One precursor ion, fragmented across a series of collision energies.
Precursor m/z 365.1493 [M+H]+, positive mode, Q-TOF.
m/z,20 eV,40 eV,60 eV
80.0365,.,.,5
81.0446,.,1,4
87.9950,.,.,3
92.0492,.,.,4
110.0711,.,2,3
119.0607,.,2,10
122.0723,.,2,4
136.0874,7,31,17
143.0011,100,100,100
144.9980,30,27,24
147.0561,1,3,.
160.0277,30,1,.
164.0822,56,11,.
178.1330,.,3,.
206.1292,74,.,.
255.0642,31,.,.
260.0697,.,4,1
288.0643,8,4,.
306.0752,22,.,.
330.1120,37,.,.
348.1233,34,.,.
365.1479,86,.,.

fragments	348.1233 C16H19ClN5O2+; 330.1120 C16H17ClN5O+; 306.0752 C13H13ClN5O2+; 255.0642 C10H12ClN4O2+; 206.1292 C11H16N3O+; 164.0822 C8H10N3O+; 160.0277 C5H7ClN3O+; 143.0011 C5H4ClN2O+
formula	C16H21ClN6O2
smiles	CC(C)n1nccc1C1NC(=O)CCC1NC(=O)c1nn(C)cc1Cl
